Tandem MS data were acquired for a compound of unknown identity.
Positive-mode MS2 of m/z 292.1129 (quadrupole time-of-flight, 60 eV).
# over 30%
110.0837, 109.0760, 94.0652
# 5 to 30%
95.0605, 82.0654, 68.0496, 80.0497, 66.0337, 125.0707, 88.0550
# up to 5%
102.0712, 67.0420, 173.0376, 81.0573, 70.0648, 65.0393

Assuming [M+H]+, subtracting the adduct gives 292.1129 - 1.0073 = 291.1056 Da for the neutral.
Accurate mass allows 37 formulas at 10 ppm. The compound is C11H18FN3O3S (+1.1 ppm, 4 rings plus double bonds).
Diagnostic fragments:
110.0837 C6H10N2+, loss of C5H9FNO3S
109.0760 C6H9N2+, loss of C5H10FNO3S
95.0605 C5H7N2+, loss of C6H12FNO3S
94.0652 C6H8N+, loss of C5H11FN2O3S
82.0654 C5H8N+, loss of C6H11FN2O3S
Suggested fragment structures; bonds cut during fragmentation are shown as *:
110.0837 *c1c(C)nn(C)c1C
109.0760 *c1c(C)nn(C)c1C
Note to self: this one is Cc1nn(C)c(C)c1S(=O)(=O)N1CC(F)CC1CO, C11H18FN3O3S.
